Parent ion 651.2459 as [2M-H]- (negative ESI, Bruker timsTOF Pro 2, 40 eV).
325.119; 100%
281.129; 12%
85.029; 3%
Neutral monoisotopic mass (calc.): 326.1267. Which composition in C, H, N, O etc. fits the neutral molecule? C18H18N2O4. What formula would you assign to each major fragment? 325.119 C18H17N2O4-; 281.129 C17H17N2O2-. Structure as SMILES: O=C(O)C1CCCN1C(=O)c1nc(-c2ccccc2)oc1C1CC1.
